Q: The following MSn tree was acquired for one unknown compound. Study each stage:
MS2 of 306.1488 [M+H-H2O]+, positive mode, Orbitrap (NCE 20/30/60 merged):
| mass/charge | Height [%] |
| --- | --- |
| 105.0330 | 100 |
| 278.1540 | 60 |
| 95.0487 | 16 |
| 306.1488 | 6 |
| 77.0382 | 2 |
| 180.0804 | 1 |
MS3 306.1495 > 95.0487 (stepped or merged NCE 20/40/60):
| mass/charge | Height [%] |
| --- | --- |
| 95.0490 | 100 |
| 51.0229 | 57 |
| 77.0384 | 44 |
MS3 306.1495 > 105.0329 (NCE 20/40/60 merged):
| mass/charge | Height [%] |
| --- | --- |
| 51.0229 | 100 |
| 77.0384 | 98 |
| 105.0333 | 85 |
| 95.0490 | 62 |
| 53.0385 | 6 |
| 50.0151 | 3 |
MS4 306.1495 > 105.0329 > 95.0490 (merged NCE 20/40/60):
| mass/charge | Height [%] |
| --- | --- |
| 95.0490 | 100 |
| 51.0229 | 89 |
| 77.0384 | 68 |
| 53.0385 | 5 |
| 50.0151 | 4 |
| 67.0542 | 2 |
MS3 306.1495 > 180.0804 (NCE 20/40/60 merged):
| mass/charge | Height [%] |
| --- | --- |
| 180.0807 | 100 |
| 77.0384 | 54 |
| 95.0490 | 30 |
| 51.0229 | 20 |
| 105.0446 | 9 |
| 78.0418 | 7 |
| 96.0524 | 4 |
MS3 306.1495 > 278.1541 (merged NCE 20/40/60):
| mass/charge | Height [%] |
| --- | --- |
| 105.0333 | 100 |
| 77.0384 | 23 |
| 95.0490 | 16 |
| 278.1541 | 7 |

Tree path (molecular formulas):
C20H20NO2+ -(C14H13NO)-> C6H7O+
C20H20NO2+ -(C13H15NO)-> C7H5O+
C20H20NO2+ -(C7H10O2)-> C13H10N+
C20H20NO2+ -(CO)-> C19H20NO+
1. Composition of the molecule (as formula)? C20H21NO3
2. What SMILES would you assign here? O=C(OC1(C(=O)Nc2ccccc2)CCCCC1)c1ccccc1
